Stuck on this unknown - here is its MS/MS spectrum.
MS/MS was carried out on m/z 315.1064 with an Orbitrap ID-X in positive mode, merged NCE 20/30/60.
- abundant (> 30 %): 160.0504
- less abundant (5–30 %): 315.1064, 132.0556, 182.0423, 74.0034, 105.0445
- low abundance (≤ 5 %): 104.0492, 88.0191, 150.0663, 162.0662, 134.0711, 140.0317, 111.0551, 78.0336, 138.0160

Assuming [M+H]+, subtracting the adduct gives 315.1064 - 1.0073 = 314.0991 Da for the neutral.
Candidate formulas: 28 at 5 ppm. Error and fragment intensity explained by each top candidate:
C13H13F3N4O2 +0.2 ppm, 100%
C11H10N10O2 +1.0 ppm, 92%
C11H18N6OS2 +2.5 ppm, 92%
C9H15N8O3P -4.3 ppm, 100%
Fragments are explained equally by C13H13F3N4O2 and C9H15N8O3P; identified formula C13H13F3N4O2 (+0.2 ppm, RDBE 8).
Top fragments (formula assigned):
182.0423 C6H7F3NO2+, loss of C7H7N3
160.0504 C8H6N3O+, loss of C5H8F3NO
132.0556 C7H6N3+, loss of C6H8F3NO2
Structure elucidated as Nc1ccn2ncc(C(=O)N3CCOC(C(F)(F)F)C3)c2c1; its formula is C13H13F3N4O2.
